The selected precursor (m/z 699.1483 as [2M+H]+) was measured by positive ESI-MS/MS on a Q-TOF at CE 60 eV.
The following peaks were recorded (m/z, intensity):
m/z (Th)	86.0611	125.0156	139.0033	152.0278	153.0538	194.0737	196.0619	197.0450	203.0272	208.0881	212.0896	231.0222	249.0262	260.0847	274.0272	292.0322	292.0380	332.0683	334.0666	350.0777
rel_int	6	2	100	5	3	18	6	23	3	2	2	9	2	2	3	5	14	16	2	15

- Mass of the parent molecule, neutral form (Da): 349.0717
- Assign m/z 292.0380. C14H11ClNO4+
- Neutral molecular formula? C17H16ClNO5
- Rings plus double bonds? 10
- Structure, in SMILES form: CC1COC(c2cccc(Cl)c2)CN1C(=O)c1cc(C(=O)O)co1
